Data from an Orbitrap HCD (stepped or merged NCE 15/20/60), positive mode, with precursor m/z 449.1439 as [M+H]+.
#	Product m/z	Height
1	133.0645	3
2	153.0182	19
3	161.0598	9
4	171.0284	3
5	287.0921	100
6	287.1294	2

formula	C22H24O10
smiles	COc1ccc(C2CC(=O)c3c(O)cc(OC4OC(CO)C(O)C(O)C4O)cc3O2)cc1
name	Isosakuranin
reported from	Prunus verecunda, Prunus leveilleana, Prunus serrulata, Prunus cerasoides
